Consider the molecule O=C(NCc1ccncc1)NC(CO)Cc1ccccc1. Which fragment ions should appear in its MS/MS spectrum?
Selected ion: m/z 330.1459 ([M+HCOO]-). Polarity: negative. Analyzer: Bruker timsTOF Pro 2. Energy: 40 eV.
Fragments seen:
mass:84.0080, y:8
mass:91.0549, y:12
mass:105.0456, y:7
mass:116.0506, y:5
mass:132.0811, y:24
mass:133.0406, y:25
mass:133.0661, y:14
mass:150.0671, y:100
mass:284.1422, y:4
